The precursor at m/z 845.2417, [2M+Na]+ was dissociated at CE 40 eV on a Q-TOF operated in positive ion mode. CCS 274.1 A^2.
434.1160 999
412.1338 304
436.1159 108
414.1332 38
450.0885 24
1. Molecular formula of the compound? C21H21N3O4S
2. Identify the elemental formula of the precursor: C42H42N6NaO8S2+
